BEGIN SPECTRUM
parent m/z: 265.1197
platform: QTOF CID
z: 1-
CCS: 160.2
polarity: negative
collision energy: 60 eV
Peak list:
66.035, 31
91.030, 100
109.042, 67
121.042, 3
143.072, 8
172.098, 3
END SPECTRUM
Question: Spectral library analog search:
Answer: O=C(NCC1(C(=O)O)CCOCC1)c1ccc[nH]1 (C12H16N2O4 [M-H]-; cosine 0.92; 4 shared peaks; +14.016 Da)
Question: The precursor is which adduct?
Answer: [M-H]-
Question: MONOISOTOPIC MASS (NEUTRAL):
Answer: 266.1267
Question: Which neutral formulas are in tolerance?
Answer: C13H24ClFS (-0.6 ppm), C13H18N2O4 (+1.2 ppm), C13H21ClF2O (+7.8 ppm), C13H18F4O (-9.0 ppm); 16 CHNOPSFCl formulas within 10 ppm
Question: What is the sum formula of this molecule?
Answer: C13H18N2O4
Question: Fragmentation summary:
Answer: 109.042 C5H5N2O-, 91.030 C5H3N2-, 66.035 C4H4N-
Question: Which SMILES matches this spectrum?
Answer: O=C(NCC(C(=O)O)C1CCOCC1)c1ccc[nH]1
Question: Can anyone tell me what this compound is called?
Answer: 2-(oxan-4-yl)-3-[(1H-pyrrol-2-yl)formamido]propanoic acid
